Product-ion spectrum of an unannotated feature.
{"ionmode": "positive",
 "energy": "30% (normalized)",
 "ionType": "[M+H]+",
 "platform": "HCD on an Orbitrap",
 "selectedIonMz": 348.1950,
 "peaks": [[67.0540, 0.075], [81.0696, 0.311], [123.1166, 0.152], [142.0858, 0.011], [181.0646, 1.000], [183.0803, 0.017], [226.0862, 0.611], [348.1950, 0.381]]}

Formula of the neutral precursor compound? C23H25NO2
Write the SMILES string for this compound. CC(NC(=O)C1c2ccccc2Oc2ccccc21)C1CC2CCC1C2
